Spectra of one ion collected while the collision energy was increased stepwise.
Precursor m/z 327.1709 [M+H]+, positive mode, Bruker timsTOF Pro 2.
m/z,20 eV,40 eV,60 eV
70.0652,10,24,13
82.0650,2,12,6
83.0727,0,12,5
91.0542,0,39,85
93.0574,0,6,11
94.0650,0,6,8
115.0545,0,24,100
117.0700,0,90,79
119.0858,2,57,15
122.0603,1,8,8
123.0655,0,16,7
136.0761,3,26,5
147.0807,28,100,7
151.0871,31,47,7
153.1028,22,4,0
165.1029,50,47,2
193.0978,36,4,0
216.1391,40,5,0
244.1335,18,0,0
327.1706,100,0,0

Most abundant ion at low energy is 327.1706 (C19H23N2O3+); at high energy it is 115.0545 (C9H7+).
FRAGMENTS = 244.1335 C15H18NO2+, 216.1391 C14H18NO+, 193.0978 C10H13N2O2+, 165.1029 C9H13N2O+, 153.1028 C8H13N2O+, 151.0871 C8H11N2O+, 147.0807 C10H11O+, 136.0761 C8H10NO+
FORMULA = C19H22N2O3
SMILES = Cc1cc(C2CCCN2C(=O)COc2ccc3c(c2)CCC3)no1
